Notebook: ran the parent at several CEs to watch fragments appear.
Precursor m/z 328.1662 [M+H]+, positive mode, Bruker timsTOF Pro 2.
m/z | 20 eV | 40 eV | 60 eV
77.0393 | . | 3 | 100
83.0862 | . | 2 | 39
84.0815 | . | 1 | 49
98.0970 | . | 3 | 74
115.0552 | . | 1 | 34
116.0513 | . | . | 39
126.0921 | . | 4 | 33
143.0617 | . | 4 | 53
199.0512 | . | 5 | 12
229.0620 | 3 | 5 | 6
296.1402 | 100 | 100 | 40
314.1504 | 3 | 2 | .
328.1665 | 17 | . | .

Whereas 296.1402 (C17H18N3O2+) is the most intense fragment under gentle conditions, 77.0393 (C6H5+) prevails under harsh ones.
{"formula": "C18H21N3O3", "smiles": "COC(=O)c1cc(C(=O)N2CCCC(C)C2)n(-c2ccccc2)n1", "name": "methyl 5-(3-methylpiperidine-1-carbonyl)-1-phenyl-1H-pyrazole-3-carboxylate"}
